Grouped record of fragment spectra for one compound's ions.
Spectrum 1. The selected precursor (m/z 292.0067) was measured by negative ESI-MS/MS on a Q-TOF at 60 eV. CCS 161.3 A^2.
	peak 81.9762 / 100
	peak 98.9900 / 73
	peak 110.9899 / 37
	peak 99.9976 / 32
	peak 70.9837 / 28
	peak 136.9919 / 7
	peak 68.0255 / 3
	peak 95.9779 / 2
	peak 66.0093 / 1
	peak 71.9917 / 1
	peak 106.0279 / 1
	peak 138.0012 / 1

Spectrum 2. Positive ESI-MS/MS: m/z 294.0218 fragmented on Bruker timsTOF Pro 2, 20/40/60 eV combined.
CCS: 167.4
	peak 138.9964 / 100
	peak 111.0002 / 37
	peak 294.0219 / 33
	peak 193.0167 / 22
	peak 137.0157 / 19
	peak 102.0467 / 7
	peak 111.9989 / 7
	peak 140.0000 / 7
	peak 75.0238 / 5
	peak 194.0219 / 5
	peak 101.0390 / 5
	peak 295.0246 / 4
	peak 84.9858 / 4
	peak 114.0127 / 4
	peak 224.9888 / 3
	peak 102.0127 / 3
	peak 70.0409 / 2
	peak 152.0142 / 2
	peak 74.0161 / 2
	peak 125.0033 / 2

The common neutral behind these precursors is 293.0140 from 292.0067 as [M-H]-; 293.0145 from 294.0218 as [M+H]+.
{"formula": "C11H8ClN5OS", "fragments": "from the [M-H]- precursor, 99.9976 C2H2N3S-", "smiles": "Clc1ccc(-c2nnc(CSc3nnc[nH]3)o2)cc1"}
